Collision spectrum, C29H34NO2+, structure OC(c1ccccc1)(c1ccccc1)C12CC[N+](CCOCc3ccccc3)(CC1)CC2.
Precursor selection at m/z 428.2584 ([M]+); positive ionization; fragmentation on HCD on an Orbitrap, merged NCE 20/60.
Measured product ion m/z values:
mass = 82.0647, 83.0725, 91.0538, 96.0803, 110.0959, 111.1038, 124.1116, 428.2583
abundance = 19, 10, 25, 100, 18, 7, 17, 57
ion = -, -, C7H7+, -, C7H12N+, C7H13N+, C8H14N+, C29H34NO2+
